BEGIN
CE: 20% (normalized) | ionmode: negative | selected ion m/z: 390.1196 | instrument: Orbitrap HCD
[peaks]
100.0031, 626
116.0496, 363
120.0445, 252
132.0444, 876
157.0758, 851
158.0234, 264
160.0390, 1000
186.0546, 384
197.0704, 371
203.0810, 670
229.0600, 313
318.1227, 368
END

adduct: [M-H]-
candidate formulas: C13H19F6N5S (+0.9 ppm), C17H23F2NO5S (+1.0 ppm), C20H17N5O4 (-3.0 ppm), C14H31Cl2N3OS2 (-4.3 ppm); 64 CHNOPSFCl formulas within 5 ppm
formula: C20H17N5O4
fragments: 157.0758 C10H9N2-, 116.0496 C8H6N-, 100.0031 C3H2NO3-
groups: carboxylic acid, amide, benzene ring, indole
smiles: O=C(Cn1nnc2ccccc2c1=O)NC(Cc1c[nH]c2ccccc12)C(=O)O
